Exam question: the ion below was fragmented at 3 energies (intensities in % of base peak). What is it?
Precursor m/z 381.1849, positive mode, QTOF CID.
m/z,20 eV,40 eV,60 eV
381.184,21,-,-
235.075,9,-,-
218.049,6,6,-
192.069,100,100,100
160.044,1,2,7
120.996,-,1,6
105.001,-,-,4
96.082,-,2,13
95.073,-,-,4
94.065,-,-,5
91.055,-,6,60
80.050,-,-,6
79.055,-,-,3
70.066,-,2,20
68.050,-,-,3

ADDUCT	[M+H]+
FRAGMENTS	192.069 C7H14NO3S+; 96.082 C6H10N+; 91.055 C7H7+; 70.066 C4H8N+
FORMULA	C19H28N2O4S
SMILES	CCC(CCc1ccccc1)NC(=O)N1CC2C(OC)CS(=O)(=O)C2C1
